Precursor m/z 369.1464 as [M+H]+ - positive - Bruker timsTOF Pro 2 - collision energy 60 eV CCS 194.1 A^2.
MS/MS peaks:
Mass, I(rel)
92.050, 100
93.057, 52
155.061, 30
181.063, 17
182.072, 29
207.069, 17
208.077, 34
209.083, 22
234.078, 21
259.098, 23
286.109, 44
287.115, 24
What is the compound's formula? C21H16N6O. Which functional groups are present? amide, pyridine, pyrazole, alkyne. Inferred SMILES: C#CCNC(=O)c1cc(-c2cccnc2)nc2c1cnn2Cc1cccnc1.
